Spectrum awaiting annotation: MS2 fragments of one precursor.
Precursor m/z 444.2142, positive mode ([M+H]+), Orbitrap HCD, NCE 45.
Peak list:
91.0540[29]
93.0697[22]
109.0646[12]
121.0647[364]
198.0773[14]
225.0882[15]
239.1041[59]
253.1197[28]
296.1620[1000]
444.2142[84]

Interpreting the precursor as [M+H]+ gives M = 444.2142 - 1.0073, i.e. 443.2069 Da.
The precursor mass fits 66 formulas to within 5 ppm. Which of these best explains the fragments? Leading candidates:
C24H25N7O2 -0.1 ppm, 100%
C20H30FN3O7 +0.3 ppm, 100%
C21H26FN7O3 -2.7 ppm, 100%
Coverage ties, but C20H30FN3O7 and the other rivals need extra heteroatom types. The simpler C24H25N7O2 is right (-0.1 ppm; RDBE 16).
Given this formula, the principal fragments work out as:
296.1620 C15H18N7+, loss of C9H8O2
239.1041 C12H11N6+, loss of C12H15NO2
121.0647 C8H9O+, loss of C16H17N7O
Interpreted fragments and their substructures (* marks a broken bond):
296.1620 *N1CCCN(c2ccc3nnc(-c4cccnc4)n3n2)CC1
121.0647 *Cc1ccccc1OC
The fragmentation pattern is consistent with COc1ccccc1CC(=O)N1CCCN(c2ccc3nnc(-c4cccnc4)n3n2)CC1, formula C24H25N7O2.
